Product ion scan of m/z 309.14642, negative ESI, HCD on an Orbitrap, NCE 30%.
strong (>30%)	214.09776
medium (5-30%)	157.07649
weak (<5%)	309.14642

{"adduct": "[M-H]-", "formula": "C16H18N6O", "groups": "amide, benzene ring, pyrazole", "smiles": "C(=O)(c1cc(-c2ccc(C)cc2)n[nH]1)N(C)Cc1n[nH]c(C)n1"}
